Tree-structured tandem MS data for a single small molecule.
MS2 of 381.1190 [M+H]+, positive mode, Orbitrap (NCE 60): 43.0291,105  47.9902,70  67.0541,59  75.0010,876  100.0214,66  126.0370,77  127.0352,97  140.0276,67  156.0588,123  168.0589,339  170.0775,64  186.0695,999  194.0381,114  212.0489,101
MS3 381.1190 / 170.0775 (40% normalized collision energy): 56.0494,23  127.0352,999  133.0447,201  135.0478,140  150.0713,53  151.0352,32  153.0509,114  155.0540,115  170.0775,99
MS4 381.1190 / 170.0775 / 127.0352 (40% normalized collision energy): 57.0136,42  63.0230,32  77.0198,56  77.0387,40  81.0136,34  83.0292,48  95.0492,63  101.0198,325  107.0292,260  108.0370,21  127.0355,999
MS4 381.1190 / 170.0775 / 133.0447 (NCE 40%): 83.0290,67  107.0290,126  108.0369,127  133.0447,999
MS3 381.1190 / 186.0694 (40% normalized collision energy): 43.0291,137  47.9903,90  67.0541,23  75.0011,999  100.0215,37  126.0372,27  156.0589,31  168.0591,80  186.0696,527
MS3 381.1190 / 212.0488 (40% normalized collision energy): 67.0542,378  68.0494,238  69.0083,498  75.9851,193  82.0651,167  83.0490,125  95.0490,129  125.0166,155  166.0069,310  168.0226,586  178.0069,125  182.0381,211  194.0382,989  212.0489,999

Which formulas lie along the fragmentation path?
C17H19F2N4O2S+, minus C8H9N3O2S gives C9H10F2N+, minus C2H5N gives C7H5F2+
C17H19F2N4O2S+, minus C8H9N3O2S gives C9H10F2N+, minus FH4N gives C9H6F+
C17H19F2N4O2S+, minus C10H7F2NO gives C7H12N3OS+
C17H19F2N4O2S+, minus C9H9F2N gives C8H10N3O2S+
FORMULA	C17H18F2N4O2S
SMILES	O=C(Nc1nnc(C2CCOCC2)s1)NC1CC1c1c(F)cccc1F
